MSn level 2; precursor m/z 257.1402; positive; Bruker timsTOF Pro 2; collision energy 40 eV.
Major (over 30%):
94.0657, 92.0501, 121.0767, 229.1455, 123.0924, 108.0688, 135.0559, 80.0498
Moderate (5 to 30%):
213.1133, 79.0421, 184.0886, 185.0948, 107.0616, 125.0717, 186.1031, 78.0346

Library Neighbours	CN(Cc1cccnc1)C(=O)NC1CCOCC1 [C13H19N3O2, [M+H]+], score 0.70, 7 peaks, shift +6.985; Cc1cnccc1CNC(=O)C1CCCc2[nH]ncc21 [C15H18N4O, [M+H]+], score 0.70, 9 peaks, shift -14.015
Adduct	[M+H]+
Formula	C14H16N4O
Fragments	229.1455 C13H17N4+; 123.0924 C7H11N2+; 121.0767 C7H9N2+; 94.0657 C6H8N+; 92.0501 C6H6N+
Smiles	Cc1ccc(NC(=O)c2ccnc(N(C)C)c2)nc1
Name	2-(dimethylamino)-N-(5-methylpyridin-2-yl)pyridine-4-carboxamide
